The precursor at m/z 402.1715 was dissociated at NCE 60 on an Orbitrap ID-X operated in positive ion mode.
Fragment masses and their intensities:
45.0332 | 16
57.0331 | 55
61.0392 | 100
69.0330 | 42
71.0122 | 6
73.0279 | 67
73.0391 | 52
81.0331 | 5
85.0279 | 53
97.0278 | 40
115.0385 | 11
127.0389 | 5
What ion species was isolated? [M+NH4]+
Uncharged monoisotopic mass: 384.1380
What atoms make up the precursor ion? C13H28N3O11+
List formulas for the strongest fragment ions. 97.0278 C5H5O2+, 85.0279 C4H5O2+, 73.0391 C2H5N2O+, 73.0279 C3H5O2+, 69.0330 C4H5O+, 61.0392 CH5N2O+, 57.0331 C3H5O+, 45.0332 C2H5O+
Candidate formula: C13H24N2O11
Superclass/class: Organic oxygen compounds > Organooxygen compounds
Functional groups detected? alcohol, glycoside
Putative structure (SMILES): C[N+]([O-])=NCOC1OC(COC2OCC(O)C(O)C2O)C(O)C(O)C1O
Molecule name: Macrozamin
Biological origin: Cycas revoluta, Cycas media
